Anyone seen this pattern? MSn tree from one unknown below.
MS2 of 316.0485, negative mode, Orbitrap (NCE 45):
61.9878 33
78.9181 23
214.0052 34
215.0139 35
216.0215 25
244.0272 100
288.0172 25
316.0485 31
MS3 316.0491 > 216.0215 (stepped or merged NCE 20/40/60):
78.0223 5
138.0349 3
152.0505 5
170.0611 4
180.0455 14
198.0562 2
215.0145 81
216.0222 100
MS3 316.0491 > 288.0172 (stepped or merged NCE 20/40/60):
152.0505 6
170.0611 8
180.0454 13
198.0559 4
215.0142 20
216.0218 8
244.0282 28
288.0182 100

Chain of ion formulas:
C15H11ClN3O3- -(C2H4)-> C13H7ClN3O3-
How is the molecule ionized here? [M-H]-
From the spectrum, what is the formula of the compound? C15H12ClN3O3
Which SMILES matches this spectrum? CCOC(=O)c1cnc2cc(-c3ccccc3Cl)[nH]n2c1=O
